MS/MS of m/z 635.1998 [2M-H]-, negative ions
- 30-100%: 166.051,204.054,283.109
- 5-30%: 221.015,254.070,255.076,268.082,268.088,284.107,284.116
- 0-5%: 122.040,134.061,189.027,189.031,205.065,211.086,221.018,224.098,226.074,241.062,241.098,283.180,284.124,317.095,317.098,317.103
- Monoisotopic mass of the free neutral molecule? 318.1038
- Which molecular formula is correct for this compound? C16H18N2O3S
- Proposed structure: CN(Cc1nc2c(s1)CCCC2)C(=O)c1cc(O)cc(O)c1
- Instrument: Bruker timsTOF Pro 2
- Which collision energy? 60 eV
- Collision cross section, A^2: 241.3
